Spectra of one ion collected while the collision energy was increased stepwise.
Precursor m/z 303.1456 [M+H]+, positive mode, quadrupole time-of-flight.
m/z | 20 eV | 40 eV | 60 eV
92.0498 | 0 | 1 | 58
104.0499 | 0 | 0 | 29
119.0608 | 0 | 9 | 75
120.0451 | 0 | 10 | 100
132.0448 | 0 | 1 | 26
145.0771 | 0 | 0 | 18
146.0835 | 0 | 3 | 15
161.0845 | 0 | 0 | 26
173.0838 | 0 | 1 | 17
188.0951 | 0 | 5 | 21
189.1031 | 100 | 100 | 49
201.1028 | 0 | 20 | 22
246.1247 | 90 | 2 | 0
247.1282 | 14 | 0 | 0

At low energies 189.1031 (C11H13N2O+) dominates the spectrum; 120.0451 (C7H6NO+) does so at high energies.
- Annotate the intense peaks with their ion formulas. 246.1247 C13H16N3O2+; 201.1028 C12H13N2O+; 189.1031 C11H13N2O+; 188.0951 C11H12N2O+; 146.0835 C9H10N2+; 145.0771 C9H9N2+; 132.0448 C8H6NO+; 120.0451 C7H6NO+
- What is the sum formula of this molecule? C15H18N4O3
- SMILES: CNC(=O)NCC(=O)Nc1ccc(-c2nc(C)c(C)o2)cc1
- Substance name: N-[4-(4,5-dimethyl-1,3-oxazol-2-yl)phenyl]-2-[(methylcarbamoyl)amino]acetamide
